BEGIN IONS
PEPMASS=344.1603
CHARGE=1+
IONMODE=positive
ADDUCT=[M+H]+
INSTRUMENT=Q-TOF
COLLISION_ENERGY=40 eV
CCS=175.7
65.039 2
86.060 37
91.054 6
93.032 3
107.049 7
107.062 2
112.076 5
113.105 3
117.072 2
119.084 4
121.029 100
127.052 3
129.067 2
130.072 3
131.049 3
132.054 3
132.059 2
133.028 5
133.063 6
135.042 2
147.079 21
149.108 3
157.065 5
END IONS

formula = C18H21N3O4
smiles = Cc1noc(C2CC(O)CN2C(=O)c2ccccc2OC2CCC2)n1
name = (3R,5R)-1-(2-cyclobutoxybenzoyl)-5-(3-methyl-1,2,4-oxadiazol-5-yl)pyrrolidin-3-ol
